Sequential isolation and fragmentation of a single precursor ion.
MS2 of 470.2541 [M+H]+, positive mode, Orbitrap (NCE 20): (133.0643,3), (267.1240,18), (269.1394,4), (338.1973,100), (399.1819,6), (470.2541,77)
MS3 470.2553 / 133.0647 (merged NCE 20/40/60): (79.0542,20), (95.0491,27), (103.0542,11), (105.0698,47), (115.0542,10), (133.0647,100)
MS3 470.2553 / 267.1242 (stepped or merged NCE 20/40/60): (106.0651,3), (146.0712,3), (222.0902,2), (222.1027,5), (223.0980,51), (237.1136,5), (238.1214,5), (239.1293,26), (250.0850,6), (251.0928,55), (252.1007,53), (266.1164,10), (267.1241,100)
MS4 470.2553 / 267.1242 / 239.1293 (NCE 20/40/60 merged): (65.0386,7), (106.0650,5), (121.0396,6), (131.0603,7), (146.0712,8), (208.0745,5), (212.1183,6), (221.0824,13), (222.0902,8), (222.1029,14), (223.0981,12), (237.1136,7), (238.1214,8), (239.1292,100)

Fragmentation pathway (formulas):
C28H32N5O2+, minus C19H23N5O gives C9H9O+
C28H32N5O2+, minus C13H17NO gives C15H15N4O+, minus CO gives C14H15N4+
1. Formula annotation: C28H31N5O2
2. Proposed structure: CC1(C)C(=O)N(C2CCc3c(O)cccc32)c2nc(Nc3cccc(CN4CCCC4)c3)ncc21
